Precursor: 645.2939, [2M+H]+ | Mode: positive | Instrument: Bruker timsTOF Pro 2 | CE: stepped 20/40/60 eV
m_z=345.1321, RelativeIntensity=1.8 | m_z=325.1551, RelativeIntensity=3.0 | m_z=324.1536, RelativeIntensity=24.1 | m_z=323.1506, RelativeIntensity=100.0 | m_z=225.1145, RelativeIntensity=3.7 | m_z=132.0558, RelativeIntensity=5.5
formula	C18H18N4O2
precursor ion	C36H37N8O4+
fragments	323.1506 C18H19N4O2+, 225.1145 C13H13N4+, 132.0558 C7H6N3+
groups	amide; benzene ring; pyridine
smiles	O=C(Nc1ccc(Cc2nnc3ccccn23)cc1)C1CCCO1
